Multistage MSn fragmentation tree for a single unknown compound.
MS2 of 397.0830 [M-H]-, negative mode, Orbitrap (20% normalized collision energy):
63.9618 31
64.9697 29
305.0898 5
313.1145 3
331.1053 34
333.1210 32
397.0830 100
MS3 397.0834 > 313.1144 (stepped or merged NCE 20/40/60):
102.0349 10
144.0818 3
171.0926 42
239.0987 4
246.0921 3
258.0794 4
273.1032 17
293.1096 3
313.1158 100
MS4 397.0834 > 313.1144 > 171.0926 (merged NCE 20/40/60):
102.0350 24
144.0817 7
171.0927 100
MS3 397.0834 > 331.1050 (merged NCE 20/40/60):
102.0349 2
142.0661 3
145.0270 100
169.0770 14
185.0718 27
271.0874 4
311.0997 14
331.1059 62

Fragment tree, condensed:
C18H16F3N2O3S- -(FHO2S)-> C18H15F2N2O- -(C7H4F2O)-> C11H11N2-
C18H16F3N2O3S- -(H2O2S)-> C18H14F3N2O-
What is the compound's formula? C18H17F3N2O3S
Resolved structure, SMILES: O=C(Nc1ccc(N2CCCCS2(=O)=O)cc1)c1ccccc1C(F)(F)F
